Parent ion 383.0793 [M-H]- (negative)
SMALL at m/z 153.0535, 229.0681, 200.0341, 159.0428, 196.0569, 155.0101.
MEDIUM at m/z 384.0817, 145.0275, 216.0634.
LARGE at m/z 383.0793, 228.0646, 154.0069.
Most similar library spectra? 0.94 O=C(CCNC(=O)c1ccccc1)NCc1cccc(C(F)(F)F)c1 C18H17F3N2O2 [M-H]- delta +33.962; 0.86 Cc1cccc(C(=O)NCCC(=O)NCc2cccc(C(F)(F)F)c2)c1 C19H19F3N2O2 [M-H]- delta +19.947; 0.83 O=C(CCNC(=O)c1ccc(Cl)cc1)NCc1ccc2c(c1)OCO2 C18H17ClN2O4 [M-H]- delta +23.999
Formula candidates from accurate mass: C19H17FN4S2 (-3.4 ppm), C18H16ClF3N2O2 (+3.5 ppm), C14H20F3N2O3PS (-4.8 ppm), C19H19F3OS2 (+9.5 ppm); 188 CHNOPSFCl formulas within 10 ppm
MolecularFormula: C18H16ClF3N2O2
Functional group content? amide; benzene ring; trifluoromethyl; aryl chloride
What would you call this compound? 3-[(4-chlorophenyl)formamido]-N-{[3-(trifluoromethyl)phenyl]methyl}propanamide
Can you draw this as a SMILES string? c1cc(C(=O)NCCC(=O)NCc2cccc(C(F)(F)F)c2)ccc1Cl
MS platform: Bruker timsTOF Pro 2
Which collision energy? stepped 20/40/60 eV
Collision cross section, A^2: 185.7
